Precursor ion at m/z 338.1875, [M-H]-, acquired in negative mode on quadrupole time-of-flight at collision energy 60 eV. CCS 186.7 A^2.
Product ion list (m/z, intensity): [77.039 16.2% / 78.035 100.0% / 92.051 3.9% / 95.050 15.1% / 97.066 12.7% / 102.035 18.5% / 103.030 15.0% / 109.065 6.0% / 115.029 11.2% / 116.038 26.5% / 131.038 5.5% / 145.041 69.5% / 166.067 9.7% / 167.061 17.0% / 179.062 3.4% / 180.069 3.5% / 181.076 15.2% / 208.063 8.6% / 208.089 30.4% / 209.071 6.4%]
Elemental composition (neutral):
C20H25N3O2
What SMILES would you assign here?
O=C(NCC1CCCCC1O)c1ccccc1NCc1cccnc1
Which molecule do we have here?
N-[(2-hydroxycyclohexyl)methyl]-2-{[(pyridin-3-yl)methyl]amino}benzamide
